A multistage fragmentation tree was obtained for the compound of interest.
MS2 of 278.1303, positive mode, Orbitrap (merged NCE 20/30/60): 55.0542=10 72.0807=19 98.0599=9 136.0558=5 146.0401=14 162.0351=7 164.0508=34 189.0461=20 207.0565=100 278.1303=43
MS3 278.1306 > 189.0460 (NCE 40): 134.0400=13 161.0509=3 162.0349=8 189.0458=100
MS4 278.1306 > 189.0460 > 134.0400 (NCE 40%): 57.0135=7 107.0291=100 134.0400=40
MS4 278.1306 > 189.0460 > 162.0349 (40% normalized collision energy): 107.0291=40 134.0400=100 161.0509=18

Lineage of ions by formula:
C14H17FN3O2+ -(C4H11NO)-> C10H6FN2O+ -(C2HNO)-> C8H5FN+
C14H17FN3O2+ -(C4H11NO)-> C10H6FN2O+ -(CHN)-> C9H5FNO+
{"adduct": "[M+H]+", "formula": "C14H16FN3O2", "smiles": "O=C1NCCc2c1ccc(NC(=O)N1CCCC1)c2F", "name": "N-(5-fluoro-1-oxo-1,2,3,4-tetrahydroisoquinolin-6-yl)pyrrolidine-1-carboxamide"}
